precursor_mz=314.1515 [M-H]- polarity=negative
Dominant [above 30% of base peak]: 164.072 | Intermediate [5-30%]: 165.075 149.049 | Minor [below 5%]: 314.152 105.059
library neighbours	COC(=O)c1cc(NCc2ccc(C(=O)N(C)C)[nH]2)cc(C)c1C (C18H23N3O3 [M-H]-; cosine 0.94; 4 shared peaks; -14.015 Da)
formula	C17H21N3O3
smiles	COC(=O)c1ccc(C)c(NCc2ccc(C(=O)N(C)C)[nH]2)c1
instrument	Bruker timsTOF Pro 2
collision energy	20 eV
ccs	184.7
